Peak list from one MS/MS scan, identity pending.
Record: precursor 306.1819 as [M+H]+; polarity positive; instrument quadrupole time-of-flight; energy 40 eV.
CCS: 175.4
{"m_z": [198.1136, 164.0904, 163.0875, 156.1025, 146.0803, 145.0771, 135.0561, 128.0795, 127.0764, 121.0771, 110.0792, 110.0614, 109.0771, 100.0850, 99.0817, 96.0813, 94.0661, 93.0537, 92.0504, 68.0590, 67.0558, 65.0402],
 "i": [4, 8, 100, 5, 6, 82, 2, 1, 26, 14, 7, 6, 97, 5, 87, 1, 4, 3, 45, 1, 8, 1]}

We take [M+H]+, so the intact neutral weighs 306.1819 - 1.0073 = 305.1746 Da.
Formula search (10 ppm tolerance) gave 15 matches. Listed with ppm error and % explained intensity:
C16H23N3O3 +2.2 ppm, 94%
C10H24N7O2P +5.6 ppm, 61%
C14H20FN7 -5.9 ppm, 69%
C9H20FN9O2 +7.3 ppm, 61%
The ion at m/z 99.0817 discriminates the candidates: C16H23N3O3 gives C6H11O+, while C14H20FN7 offers no subformula.
Fragment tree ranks C16H23N3O3 first (+2.2 ppm, RDBE 7).
Top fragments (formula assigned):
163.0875 C9H11N2O+, loss of C7H13NO2
145.0771 C9H9N2+, loss of C7H15NO3
127.0764 C7H11O2+, loss of C9H13N3O
121.0771 C7H9N2+, loss of C9H15NO3
110.0614 C6H8NO+, loss of C10H16N2O2
109.0771 C6H9N2+, loss of C10H15NO3
99.0817 C6H11O+, loss of C10H13N3O2
92.0504 C6H6N+, loss of C10H18N2O3
67.0558 C5H7+, loss of C11H17N3O3
Rough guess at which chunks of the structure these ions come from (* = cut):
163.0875 *CCC(=O)Nc1cccc(C)n1
127.0764 *C(=O)C1(COC)CCC1
109.0771 *Nc1cccc(C)n1
99.0817 *C1(COC)CCC1
The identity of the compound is COCC1(C(=O)NCCC(=O)Nc2cccc(C)n2)CCC1, formula C16H23N3O3.
